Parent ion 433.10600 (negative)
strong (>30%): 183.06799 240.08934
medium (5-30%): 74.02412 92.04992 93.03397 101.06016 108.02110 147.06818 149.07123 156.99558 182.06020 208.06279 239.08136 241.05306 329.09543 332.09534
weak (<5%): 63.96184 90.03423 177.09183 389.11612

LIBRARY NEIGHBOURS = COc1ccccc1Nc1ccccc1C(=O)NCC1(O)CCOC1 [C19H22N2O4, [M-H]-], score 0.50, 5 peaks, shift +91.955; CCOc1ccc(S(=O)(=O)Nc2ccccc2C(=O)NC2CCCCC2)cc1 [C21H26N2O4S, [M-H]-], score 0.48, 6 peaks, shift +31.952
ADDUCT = [M-H]-
FORMULA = C20H22N2O7S
FRAGMENTS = 156.99558 C6H5O3S-, 149.07123 C8H9N2O-, 101.06016 C5H9O2-, 93.03397 C6H5O-, 92.04992 C6H6N-
DIAGNOSTIC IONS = 74.02412 = glycinate
RDBE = 11
SMILES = CC(C)(C)C(=O)Oc1ccc(S(=O)(=O)Nc2ccccc2C(=O)NCC(=O)O)cc1
NAME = Sivelestat
INSTRUMENT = Orbitrap ID-X
COLLISION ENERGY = NCE 60
